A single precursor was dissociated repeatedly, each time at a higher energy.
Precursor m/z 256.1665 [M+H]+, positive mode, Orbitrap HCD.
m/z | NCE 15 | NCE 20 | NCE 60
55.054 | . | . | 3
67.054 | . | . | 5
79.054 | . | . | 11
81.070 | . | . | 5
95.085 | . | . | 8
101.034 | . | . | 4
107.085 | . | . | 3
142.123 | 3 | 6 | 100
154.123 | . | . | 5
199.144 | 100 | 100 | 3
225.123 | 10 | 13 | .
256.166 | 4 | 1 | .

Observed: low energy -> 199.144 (C10H19N2O2+) base peak; high energy -> 142.123 (C8H16NO+) base peak.
Formula: C12H21N3O3
Smiles: CNC(=O)NCC(=O)N1CCC2(CCOCC2)C1
